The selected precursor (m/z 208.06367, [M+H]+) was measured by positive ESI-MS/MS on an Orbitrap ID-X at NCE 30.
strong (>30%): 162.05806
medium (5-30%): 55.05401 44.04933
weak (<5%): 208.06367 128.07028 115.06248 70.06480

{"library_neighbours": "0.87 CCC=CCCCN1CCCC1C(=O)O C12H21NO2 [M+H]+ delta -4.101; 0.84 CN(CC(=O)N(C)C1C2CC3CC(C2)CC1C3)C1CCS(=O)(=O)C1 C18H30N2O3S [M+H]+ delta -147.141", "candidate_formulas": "C10H10ClN3 (+0.3 ppm), C7H13NO4S (-0.7 ppm), C6H11FN3O2P (-4.3 ppm); 5 CHNOPSFCl formulas within 5 ppm", "formula": "C7H13NO4S", "smiles": "CN(CC(=O)O)C1CCS(=O)(=O)C1"}
